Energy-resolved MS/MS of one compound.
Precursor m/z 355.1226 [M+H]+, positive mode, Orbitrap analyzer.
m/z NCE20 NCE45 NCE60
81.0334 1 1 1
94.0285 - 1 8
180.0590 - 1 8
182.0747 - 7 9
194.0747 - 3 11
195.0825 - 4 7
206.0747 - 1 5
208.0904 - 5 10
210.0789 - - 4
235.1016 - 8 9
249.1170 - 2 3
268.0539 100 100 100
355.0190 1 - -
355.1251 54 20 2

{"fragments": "268.0539 C14H10N3OS+", "formula": "C18H18N4O2S", "smiles": "Cc1cc(-c2nc3ncccc3o2)ccc1NC(=S)NC(=O)C(C)C"}
